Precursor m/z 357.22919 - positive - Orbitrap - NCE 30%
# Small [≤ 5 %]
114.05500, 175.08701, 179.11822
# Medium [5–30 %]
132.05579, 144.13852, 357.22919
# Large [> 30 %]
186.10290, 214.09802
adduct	[M+H]+
neutral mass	356.2212
candidate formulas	C12H30ClFN8O (+1.1 ppm), C20H28N4O2 (+1.9 ppm), C20H36OS2 (+3.2 ppm), C12H32N6O4S (+3.8 ppm), C14H30F2N4O4 (-4.5 ppm); 17 CHNOPSFCl formulas within 5 ppm
formula	C20H28N4O2
fragments	214.09802 C12H12N3O+; 186.10290 C11H12N3+; 144.13852 C8H18NO+; 132.05579 C7H6N3+
rdbe	9
smiles	CC(C)C1CN(C(=O)C2CCN(c3ccc(C#N)cn3)CC2)CCCO1
